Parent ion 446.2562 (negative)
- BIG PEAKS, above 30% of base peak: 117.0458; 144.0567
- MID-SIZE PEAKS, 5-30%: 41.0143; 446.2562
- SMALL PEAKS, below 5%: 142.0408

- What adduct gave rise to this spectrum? [M-H]-
- Which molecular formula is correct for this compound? C26H33N5O2
- Precursor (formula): C26H32N5O2-
- Write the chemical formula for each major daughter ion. 144.0567 C8H6N3-
- In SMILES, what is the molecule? CCOC(=O)c1nc(NCCCN2CCN(c3cc(C)ccc3C)CC2)c2ccccc2n1
- Instrument: Orbitrap ID-X, MSn scans merged into one pseudo-MS2
- Collision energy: NCE 20/40/60 merged
